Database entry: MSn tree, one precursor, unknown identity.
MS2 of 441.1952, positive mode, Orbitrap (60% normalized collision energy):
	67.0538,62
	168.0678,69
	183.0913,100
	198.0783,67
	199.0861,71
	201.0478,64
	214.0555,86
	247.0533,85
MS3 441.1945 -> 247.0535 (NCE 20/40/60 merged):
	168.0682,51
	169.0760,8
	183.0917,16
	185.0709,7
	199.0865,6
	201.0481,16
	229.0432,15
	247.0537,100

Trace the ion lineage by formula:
C23H29N4O3S+ -(C11H18N2O)-> C12H11N2O2S+
Adduct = [M+H]+
Formula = C23H28N4O3S
Smiles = Cc1ccc(N2CN(CC(=O)NCCC3=CCCCC3)S(=O)(=O)c3cccnc32)cc1
